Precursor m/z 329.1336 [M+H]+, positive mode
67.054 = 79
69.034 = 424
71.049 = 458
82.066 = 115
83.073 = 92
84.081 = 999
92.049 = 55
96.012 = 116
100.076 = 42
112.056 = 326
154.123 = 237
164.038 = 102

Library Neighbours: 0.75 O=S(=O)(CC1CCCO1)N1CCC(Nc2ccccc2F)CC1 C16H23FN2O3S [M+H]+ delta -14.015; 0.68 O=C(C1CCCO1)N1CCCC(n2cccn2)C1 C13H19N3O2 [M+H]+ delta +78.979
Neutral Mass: 328.1257
Candidate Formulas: C15H21FN2O3S (+1.9 ppm), C13H26FO4PS (-3.1 ppm), C13H21ClN6S (+8.0 ppm), C11H23ClFN4O2P (+9.8 ppm); 59 CHNOPSFCl formulas within 10 ppm
Formula: C15H21FN2O3S
Fragments: 164.038 C5H10NO3S+, 112.056 C6H7FN+, 96.012 CH6NO2S+, 84.081 C5H10N+, 83.073 C5H9N+, 82.066 C5H8N+, 71.049 C4H7O+, 69.034 C4H5O+
Diagnostic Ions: 84.081 = tetrahydropyridinium (piperidine type)
Smiles: O=S(=O)(C1CCOC1)N1CCC(Nc2ccccc2F)CC1
Instrument: Bruker timsTOF Pro 2
Collision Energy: 40 eV
Ccs: 168.2
